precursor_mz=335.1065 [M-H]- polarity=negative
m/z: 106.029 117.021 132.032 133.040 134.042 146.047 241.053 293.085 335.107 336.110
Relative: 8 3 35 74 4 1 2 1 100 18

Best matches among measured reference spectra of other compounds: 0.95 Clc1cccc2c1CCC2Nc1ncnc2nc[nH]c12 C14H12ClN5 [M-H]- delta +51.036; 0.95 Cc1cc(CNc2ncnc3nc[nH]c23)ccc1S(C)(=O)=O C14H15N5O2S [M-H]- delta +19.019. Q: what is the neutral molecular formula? C17H13FN6O. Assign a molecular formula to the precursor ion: C17H12FN6O-. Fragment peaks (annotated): 132.032 C5H2N5-, 117.021 C5HN4-. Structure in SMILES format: Fc1cc(CNc2ncnc3nc[nH]c23)ccc1Oc1cccnc1. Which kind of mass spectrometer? Bruker timsTOF Pro 2. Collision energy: stepped 20/40/60 eV. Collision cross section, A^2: 180.3.
